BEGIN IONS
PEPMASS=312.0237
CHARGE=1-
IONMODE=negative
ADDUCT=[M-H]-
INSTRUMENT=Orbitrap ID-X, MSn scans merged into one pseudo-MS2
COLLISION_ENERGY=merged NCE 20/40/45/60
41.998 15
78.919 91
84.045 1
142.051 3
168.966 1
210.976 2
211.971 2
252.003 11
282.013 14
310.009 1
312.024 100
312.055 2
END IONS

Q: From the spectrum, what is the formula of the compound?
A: C13H16BrNO3
Q: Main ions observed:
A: 282.013 C12H13BrNO2-; 252.003 C11H11BrNO-; 142.051 C6H8NO3-; 78.919 Br-; 41.998 CNO-
Q: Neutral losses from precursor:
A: CH2O (formaldehyde) to 282.013
Q: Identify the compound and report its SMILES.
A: C(O)C1(NC(=O)c2cccc(Br)c2C)CCOC1
